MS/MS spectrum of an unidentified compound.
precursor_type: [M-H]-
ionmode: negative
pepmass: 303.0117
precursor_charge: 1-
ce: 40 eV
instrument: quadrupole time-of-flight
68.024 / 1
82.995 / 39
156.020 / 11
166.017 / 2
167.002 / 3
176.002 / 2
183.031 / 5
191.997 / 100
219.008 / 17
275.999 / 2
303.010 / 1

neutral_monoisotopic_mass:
304.0186
Top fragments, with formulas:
219.008 C9H4ClN4O-; 183.031 C9H3N4O-; 82.995 C4H3S-
Give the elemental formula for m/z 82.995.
C4H3S-
What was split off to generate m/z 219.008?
C4H4S
Deduce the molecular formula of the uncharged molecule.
C13H9ClN4OS
Degrees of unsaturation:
11
Contained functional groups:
amide, benzene ring, thiophene, aryl chloride
Compound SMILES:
O=C(Nc1cc(Cl)ccc1-n1cncn1)c1cccs1
